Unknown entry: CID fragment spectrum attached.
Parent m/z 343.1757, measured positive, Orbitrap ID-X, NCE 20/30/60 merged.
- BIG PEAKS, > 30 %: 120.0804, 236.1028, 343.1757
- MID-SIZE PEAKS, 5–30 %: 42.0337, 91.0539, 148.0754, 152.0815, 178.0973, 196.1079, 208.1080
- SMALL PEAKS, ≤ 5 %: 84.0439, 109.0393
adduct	[M+H]+
formula	C18H22N4O3
name	N-METHYL-2-[4-METHYL-2-(MORPHOLIN-4-YL)-6-OXO-1,6-DIHYDROPYRIMIDIN-1-YL]-N-PHENYLACETAMIDE
smiles	Cc1cc(=O)n(CC(=O)N(C)c2ccccc2)c(N2CCOCC2)n1
